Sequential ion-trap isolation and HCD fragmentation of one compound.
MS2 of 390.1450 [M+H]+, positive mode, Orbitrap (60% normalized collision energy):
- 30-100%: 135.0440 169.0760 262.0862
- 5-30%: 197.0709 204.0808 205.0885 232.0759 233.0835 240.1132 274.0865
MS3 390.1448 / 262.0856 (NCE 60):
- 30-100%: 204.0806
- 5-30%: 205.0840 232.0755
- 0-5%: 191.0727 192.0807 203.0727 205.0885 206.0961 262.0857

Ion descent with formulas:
C22H20N3O4+, minus C5H8N2O2 gives C17H12NO2+
1. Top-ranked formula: C22H19N3O4
2. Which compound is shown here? Tadalafil
3. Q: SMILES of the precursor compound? CN1CC(=O)N2C(Cc3c([nH]c4ccccc34)C2c2ccc3c(c2)OCO3)C1=O
